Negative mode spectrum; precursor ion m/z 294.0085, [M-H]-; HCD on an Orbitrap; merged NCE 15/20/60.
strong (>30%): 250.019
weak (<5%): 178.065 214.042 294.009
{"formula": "C14H11Cl2NO2", "fragments": "250.019 C13H10Cl2N-", "class": "Halobenzenes", "groups": "carboxylic acid; aniline nitrogen; benzene ring; aryl chloride", "smiles": "O=C(O)Cc1ccccc1Nc1c(Cl)cccc1Cl", "name": "diclofenac"}
